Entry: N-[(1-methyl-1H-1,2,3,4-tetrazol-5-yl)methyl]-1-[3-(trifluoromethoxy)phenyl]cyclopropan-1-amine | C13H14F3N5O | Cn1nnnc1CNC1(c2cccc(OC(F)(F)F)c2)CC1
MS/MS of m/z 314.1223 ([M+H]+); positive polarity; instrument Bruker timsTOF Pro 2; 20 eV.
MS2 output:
175.0377 100
230.0796 30
257.0905 12
109.0457 7
202.0485 4
